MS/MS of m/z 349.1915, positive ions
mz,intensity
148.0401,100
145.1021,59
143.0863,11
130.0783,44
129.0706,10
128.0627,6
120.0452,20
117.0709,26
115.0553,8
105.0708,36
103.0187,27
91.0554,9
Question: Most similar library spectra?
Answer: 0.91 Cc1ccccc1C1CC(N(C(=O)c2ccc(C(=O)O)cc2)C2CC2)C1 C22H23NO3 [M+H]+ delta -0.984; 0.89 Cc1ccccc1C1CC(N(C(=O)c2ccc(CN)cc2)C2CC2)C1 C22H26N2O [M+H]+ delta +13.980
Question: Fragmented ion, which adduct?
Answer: [M+H]+
Question: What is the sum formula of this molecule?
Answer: C22H24N2O2
Question: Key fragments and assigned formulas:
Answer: 148.0401 C8H6NO2+; 145.1021 C11H13+; 143.0863 C11H11+; 130.0783 C10H10+; 120.0452 C7H6NO+; 117.0709 C9H9+; 105.0708 C8H9+; 103.0187 C7H3O+
Question: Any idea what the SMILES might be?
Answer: c1ccc(C2CC(N(C(=O)c3ccc(C(N)=O)cc3)C3CC3)C2)c(C)c1
Question: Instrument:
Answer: Bruker timsTOF Pro 2
Question: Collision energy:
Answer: 40 eV
Question: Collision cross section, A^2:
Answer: 194.2
